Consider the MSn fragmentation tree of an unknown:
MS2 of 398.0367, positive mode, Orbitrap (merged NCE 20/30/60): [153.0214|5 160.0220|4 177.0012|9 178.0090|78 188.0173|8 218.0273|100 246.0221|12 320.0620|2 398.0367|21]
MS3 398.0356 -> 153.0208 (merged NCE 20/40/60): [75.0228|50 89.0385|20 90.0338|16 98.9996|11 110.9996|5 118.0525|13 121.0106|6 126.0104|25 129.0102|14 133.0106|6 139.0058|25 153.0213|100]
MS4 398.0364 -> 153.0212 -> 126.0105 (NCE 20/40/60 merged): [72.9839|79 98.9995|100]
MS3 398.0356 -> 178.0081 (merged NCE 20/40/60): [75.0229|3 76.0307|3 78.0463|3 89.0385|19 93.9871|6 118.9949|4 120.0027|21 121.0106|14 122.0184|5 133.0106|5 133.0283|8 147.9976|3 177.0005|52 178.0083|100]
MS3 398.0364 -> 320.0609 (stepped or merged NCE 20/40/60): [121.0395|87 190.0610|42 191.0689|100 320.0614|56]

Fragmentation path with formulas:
C19H13ClN3O3S+ -(C12H7NO3S)-> C7H6ClN2+ -(CHN)-> C6H5ClN+
Adduct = [M+H]+
Formula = C19H12ClN3O3S
Smiles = Clc1ccccc1-c1noc(Cc2nc(-c3ccc4c(c3)OCO4)cs2)n1
